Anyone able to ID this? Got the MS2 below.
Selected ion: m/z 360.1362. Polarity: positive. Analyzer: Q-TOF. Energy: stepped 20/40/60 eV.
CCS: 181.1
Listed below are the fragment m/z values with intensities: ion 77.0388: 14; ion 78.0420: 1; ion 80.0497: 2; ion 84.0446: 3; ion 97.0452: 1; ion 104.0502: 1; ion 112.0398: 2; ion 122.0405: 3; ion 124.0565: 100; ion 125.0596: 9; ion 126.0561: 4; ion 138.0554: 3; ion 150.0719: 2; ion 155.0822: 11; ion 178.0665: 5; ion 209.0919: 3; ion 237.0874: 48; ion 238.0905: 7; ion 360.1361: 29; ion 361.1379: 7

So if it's [M+H]+, the molecule itself is 360.1362 - 1.0073 = 359.1289 Da.
Accurate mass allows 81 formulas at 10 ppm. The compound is C18H18FN3O4 (+2.2 ppm, 11 rings plus double bonds).
Major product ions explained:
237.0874 C11H13N2O4+, loss of C7H6FN
178.0665 C10H9FNO+, loss of C8H10N2O3
138.0554 C7H8NO2+, loss of C11H11FN2O2
124.0565 C7H7FN+, loss of C11H12N2O4
122.0405 C7H5FN+, loss of C11H14N2O4
84.0446 C4H6NO+, loss of C14H13FN2O3
77.0388 C6H5+, loss of C12H14FN3O4; phenyl
Assign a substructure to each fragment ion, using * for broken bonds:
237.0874 *C(=O)CC(*)C(=O)N1CC(c2cc(CO)on2)C1
178.0665 *C1CC(=O)N(c2ccccc2F)C1
138.0554 *CC(C*)c1cc(CO)on1
124.0565 *CN(*)c1ccccc1F
Taken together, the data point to c1(N2CC(C(=O)N3CC(c4cc(CO)on4)C3)CC2=O)ccccc1F (C18H18FN3O4).
